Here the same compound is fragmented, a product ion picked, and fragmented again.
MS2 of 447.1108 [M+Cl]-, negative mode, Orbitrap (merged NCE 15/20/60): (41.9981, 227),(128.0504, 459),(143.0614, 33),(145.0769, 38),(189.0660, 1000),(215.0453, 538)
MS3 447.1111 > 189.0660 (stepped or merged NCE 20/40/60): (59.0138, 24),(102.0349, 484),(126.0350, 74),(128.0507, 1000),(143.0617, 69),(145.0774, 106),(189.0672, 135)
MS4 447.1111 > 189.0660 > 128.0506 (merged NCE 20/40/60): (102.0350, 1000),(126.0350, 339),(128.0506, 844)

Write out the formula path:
C25H20ClN2O4- -(C15H11ClO2)-> C10H9N2O2- -(CH3NO2)-> C9H6N-
Suggest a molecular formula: C25H20N2O4. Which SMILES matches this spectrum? N#Cc1ccc(C(CC(=O)O)NC(=O)OCC2c3ccccc3-c3ccccc32)cc1.
